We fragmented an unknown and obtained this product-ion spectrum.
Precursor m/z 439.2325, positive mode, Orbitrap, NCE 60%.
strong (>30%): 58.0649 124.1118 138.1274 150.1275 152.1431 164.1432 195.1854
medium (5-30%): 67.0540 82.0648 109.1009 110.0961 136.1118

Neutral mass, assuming [M+H]+: 439.2325 - 1.0073 = 438.2252 Da.
Elemental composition C22H29F3N4O2 (+2.2 ppm, RDBE 9), picked from 57 formulas within 5 ppm.
Fragment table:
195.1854 C12H23N2+, loss of C10H7F3N2O2
164.1432 C11H18N+, loss of C11H12F3N3O2
152.1431 C10H18N+, loss of C12H12F3N3O2
150.1275 C10H16N+, loss of C12H14F3N3O2
138.1274 C9H16N+, loss of C13H14F3N3O2
124.1118 C8H14N+, loss of C14H16F3N3O2
58.0649 C3H8N+, loss of C19H22F3N3O2
With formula C22H29F3N4O2, the structure that explains the spectrum is CC(C(=O)N1CC(=O)Nc2cc(C(F)(F)F)ccc21)N1CCCC2(CCN(C)CC2)C1.
